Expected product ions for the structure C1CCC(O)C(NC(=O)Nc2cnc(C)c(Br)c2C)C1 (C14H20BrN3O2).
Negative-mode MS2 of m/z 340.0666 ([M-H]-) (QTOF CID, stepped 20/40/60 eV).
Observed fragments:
# S, 30-100%
78.920,198.988
# M, 5-30%
140.071,340.067
Collision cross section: 175.2
